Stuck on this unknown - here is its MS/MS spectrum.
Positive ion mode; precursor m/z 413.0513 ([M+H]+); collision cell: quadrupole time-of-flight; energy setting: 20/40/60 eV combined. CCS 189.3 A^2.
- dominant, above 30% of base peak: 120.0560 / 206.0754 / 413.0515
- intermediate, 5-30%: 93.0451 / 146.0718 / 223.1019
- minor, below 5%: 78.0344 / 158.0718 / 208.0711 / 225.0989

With [M+H]+ as the ion type, we get M = 413.0513 - 1.0073 = 412.0440.
Formula: C16H17ClN4O3S2, +2.3 ppm, RDBE 10 (one of 289 candidates at 10 ppm).
Interpretation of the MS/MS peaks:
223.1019 C10H15N4S+, loss of C6H3ClO3S
206.0754 C10H12N3S+, loss of C6H6ClNO3S
146.0718 C8H8N3+, loss of C8H10ClNO3S2
120.0560 C6H6N3+, loss of C10H12ClNO3S2
Substructure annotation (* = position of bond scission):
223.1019 *NC(CCSC)c1nnc2ccccn12
206.0754 *C(CCSC)c1nnc2ccccn12
146.0718 *CC(*)c1nnc2ccccn12
120.0560 *c1nnc2ccccn12
Here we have 3-chloro-2-hydroxy-N-[3-(methylsulfanyl)-1-{[1,2,4]triazolo[4,3-a]pyridin-3-yl}propyl]benzene-1-sulfonamide, C16H17ClN4O3S2, whose SMILES is CSCCC(NS(=O)(=O)c1cccc(Cl)c1O)c1nnc2ccccn12.
